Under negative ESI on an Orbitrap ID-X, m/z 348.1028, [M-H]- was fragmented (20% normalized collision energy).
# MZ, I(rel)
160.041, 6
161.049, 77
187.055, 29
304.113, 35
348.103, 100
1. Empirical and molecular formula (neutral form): C16H19N3O4S
2. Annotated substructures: carboxylic acid, aniline nitrogen, sulfonamide, benzene ring, pyrazole
3. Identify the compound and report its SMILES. CCn1nc(C)c(S(=O)(=O)N2CCc3cc(C(=O)O)ccc32)c1C
